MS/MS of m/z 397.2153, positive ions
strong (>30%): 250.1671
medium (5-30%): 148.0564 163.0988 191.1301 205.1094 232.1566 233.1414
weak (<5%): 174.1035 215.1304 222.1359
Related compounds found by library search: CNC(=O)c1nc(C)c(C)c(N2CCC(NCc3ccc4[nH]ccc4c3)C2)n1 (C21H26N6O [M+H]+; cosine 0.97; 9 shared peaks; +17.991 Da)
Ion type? [M+H]+
Q: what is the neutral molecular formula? C21H25FN6O
Major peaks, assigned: 250.1671 C12H20N5O+, 233.1414 C12H17N4O+, 222.1359 C10H16N5O+, 205.1094 C10H13N4O+, 148.0564 C9H7FN+
What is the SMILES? CNC(=O)c1nc(C)c(C)c(N2CCC(NCc3cc4c(F)cccc4[nH]3)C2)n1
Structure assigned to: 4-[(3R)-3-{[(4-fluoro-1H-indol-2-yl)methyl]amino}pyrrolidin-1-yl]-N,5,6-trimethylpyrimidine-2-carboxamide
Instrument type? Bruker timsTOF Pro 2
Which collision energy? 40 eV
Collision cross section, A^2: 183.8
